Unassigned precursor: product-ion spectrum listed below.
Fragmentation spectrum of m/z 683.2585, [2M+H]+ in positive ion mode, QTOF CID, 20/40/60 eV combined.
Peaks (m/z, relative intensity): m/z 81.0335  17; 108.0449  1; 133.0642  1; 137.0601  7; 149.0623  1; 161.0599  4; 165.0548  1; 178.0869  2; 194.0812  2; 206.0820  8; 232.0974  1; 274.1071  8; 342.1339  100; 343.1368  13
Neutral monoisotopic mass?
341.1263
Molecular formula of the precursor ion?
C38H39N2O10+
Which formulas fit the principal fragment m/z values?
342.1339 C19H20NO5+, 206.0820 C11H12NO3+, 81.0335 C5H5O+
m/z 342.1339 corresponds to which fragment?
C19H20NO5+
What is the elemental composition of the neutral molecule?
C19H19NO5
Equivalents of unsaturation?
11
Annotated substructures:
amide, methoxy, benzene ring, furan
Q: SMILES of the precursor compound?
COc1ccc(OCC(=O)N(Cc2ccco2)Cc2ccco2)cc1
